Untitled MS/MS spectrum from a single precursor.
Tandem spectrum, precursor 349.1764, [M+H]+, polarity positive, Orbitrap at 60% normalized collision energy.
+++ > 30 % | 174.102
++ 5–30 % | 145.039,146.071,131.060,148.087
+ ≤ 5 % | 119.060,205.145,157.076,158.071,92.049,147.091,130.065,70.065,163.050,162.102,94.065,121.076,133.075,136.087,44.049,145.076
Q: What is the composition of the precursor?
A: C19H21N6O+
Q: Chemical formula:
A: C19H20N6O
Q: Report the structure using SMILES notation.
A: CN(C(=O)c1n[nH]c2ccccc12)C1CN(c2cc3c(nn2)CCC3)C1
